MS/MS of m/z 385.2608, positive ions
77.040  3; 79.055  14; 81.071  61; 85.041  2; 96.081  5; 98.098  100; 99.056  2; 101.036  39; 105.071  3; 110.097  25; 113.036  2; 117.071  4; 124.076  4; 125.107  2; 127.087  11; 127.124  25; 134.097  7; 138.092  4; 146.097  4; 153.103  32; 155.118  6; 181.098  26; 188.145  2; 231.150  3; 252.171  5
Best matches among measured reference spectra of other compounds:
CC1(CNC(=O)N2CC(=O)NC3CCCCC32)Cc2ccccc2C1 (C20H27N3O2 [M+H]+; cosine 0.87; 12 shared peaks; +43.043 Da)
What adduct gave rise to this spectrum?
[M+H]+
Molecular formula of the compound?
C22H32N4O2
What's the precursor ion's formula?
C22H33N4O2+
Inferred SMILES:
CCC(CNC(=O)N1CC(=O)NC2CCCCC21)N1CCc2ccccc2C1
MS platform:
Bruker timsTOF Pro 2
Which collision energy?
60 eV
CCS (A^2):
200.2
